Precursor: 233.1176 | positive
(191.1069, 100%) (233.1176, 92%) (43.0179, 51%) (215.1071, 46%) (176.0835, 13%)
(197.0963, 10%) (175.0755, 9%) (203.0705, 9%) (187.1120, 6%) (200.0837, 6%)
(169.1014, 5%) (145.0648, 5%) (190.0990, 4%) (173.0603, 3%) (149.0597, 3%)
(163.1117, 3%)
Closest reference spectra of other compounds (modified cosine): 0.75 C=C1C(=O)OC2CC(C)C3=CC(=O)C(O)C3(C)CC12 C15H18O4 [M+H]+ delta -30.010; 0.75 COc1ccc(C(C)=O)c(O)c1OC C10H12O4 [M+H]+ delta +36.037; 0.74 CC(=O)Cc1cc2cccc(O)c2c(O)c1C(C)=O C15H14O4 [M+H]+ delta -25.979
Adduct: [M+H]+
What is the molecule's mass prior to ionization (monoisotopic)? 232.1099
Candidate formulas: C7H16N6OS (-1.3 ppm), C14H16O3 (+1.6 ppm), C12H18F2S (+2.6 ppm), C11H17FO4 (-3.3 ppm)
Give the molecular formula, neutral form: C14H16O3
Resolved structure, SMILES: C1=Cc2cc(C(C)=O)c(OC)cc2OC1(C)C
Name: Encecalin
Has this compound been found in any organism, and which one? Encelia farinosa, Tithonia diversifolia, among others
MS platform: Orbitrap ID-X
Collision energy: 30% (normalized)
